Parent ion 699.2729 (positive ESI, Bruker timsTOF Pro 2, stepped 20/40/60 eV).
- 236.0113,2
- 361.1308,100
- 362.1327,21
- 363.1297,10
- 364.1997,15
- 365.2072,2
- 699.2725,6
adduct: [2M+Na]+
formula: C15H22N4O3S
